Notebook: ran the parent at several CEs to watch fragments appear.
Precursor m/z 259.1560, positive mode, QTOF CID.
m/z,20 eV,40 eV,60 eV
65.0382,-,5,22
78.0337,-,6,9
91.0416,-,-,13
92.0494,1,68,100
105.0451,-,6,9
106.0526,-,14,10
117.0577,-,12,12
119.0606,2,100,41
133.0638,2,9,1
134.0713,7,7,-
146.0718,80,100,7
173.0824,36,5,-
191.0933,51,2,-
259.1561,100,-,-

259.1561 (C14H19N4O+) dominates at low energy and 92.0494 (C6H6N+) at high energy.
1. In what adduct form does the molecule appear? [M+H]+
2. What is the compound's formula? C14H18N4O
3. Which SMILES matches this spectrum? O=C(Cn1cc(-n2cccc2)cn1)NCC1CCC1
4. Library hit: N-(cyclobutylmethyl)-2-[4-(1H-pyrrol-1-yl)-1H-pyrazol-1-yl]acetamide
